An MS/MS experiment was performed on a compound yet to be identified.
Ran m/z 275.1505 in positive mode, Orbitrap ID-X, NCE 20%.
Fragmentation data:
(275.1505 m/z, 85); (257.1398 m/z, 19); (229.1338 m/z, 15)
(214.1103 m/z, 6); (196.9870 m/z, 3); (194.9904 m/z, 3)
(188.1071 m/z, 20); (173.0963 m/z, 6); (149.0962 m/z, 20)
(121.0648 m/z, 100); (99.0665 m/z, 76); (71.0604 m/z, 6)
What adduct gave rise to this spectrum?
[M+H]+
Fragment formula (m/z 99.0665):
C3H7N4+
MolecularFormula:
C14H18N4O2
Rings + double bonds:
8
Substructure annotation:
amide; methoxy; benzene ring
Connectivity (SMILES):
COc1ccc(CC(C)C(=O)Nc2cn(C)nn2)cc1
